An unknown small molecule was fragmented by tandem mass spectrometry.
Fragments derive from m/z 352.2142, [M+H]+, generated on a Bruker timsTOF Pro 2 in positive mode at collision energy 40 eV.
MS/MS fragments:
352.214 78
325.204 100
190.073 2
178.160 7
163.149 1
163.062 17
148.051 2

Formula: C20H25N5O
Smiles: CC(NC(=O)c1ccc(-n2cncn2)nc1)C12CC3CC(CC(C3)C1)C2
